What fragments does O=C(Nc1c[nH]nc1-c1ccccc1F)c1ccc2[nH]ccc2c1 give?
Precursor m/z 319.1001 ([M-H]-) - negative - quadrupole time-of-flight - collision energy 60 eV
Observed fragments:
# <5%
184.053 [C10H6N3O-] 102.035
# 5-30%
114.035 [C8H4N-] 141.046 [C9H5N2-]
# >30%
116.051 [C8H6N-] 115.043
